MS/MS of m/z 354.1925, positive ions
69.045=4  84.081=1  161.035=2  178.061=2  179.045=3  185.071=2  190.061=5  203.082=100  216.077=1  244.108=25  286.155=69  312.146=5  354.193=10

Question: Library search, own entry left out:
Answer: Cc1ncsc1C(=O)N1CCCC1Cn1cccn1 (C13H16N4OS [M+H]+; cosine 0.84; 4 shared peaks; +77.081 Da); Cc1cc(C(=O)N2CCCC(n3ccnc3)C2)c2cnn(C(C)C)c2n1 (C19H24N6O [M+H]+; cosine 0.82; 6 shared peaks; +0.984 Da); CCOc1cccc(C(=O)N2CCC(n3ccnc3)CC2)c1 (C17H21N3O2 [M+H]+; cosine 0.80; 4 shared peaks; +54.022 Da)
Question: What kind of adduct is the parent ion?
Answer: [M+H]+
Question: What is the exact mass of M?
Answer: 353.1852
Question: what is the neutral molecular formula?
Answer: C19H23N5O2
Question: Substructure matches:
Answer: amide; pyridine; piperidine; imidazole
Question: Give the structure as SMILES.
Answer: Cc1cc(C(=O)N2CCCC(n3ccnc3)C2)c2c(C(C)C)noc2n1
Question: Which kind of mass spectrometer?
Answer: Orbitrap ID-X
Question: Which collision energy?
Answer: NCE 30
